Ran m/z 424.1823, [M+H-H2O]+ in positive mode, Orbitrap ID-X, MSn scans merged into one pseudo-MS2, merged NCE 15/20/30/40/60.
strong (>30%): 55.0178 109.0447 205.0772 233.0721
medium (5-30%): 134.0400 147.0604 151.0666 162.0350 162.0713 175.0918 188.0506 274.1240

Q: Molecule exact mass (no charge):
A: 441.1864
Q: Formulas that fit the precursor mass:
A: C14H32ClN9OS2 (-0.9 ppm), C24H25F2N3O3 (-1.8 ppm), C16H33Cl2N7OS (+2.6 ppm); 78 CHNOPSFCl formulas within 5 ppm
Q: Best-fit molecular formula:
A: C24H25F2N3O3
Q: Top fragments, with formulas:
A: 233.0721 C12H10FN2O2+; 205.0772 C11H10FN2O+; 55.0178 C3H3O+
Q: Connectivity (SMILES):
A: Cc1cc(-c2noc(CCC(=O)N3CCCC3CC(O)c3ccc(F)cc3)n2)ccc1F
